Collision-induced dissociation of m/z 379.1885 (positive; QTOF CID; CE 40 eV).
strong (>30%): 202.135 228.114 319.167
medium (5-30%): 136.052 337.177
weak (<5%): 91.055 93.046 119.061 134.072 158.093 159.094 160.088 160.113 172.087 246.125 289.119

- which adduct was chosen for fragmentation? [M+H]+
- Mass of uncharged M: 378.1804
- Formula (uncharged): C20H22N6O2
- Any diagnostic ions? 91.055 = benzyl/tropylium
- Structure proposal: CC(=O)Nc1cccnc1NC(=O)c1nc(C)n(-c2ccccc2C(C)C)n1
- Annotated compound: N-(3-acetamidopyridin-2-yl)-5-methyl-1-[2-(propan-2-yl)phenyl]-1H-1,2,4-triazole-3-carboxamide
